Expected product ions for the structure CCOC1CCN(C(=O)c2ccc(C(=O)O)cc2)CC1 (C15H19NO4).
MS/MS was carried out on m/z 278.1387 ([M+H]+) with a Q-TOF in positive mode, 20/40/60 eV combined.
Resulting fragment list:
149.025	100
232.098	51
121.029	21
278.139	10
93.034	3
Ion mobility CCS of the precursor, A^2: 167.3
